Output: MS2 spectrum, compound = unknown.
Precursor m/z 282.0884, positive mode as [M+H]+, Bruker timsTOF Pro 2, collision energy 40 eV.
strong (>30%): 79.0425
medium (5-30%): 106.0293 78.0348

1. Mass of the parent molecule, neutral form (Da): 281.0800
2. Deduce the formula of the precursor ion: C15H12N3O3+
3. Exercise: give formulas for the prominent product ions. 79.0425 C5H5N+; 78.0348 C5H4N+
4. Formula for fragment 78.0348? C5H4N+
5. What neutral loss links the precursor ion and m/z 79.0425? C10H7N2O3
6. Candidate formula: C15H11N3O3
7. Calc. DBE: 12
8. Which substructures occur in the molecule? ester; methoxy; benzene ring; pyridine
9. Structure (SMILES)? COC(=O)c1cccc(-c2noc(-c3ccncc3)n2)c1
